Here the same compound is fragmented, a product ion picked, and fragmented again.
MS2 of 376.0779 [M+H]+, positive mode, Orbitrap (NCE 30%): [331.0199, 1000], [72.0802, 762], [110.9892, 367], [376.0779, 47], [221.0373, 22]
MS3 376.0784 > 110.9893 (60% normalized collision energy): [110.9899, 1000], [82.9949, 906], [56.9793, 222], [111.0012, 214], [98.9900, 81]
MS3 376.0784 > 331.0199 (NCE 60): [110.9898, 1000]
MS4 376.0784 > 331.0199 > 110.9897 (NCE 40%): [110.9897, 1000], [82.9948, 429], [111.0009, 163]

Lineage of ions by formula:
C17H18N3O3S2+ -(C12H15N3O2S)-> C5H3OS+
C17H18N3O3S2+ -(C2H7N)-> C15H11N2O3S2+ -(C10H8N2O2S)-> C5H3OS+
- Top-ranked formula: C17H17N3O3S2
- Any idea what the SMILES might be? O1COc2cc3nc(N(CCN(C)C)C(=O)c4cccs4)sc3cc21
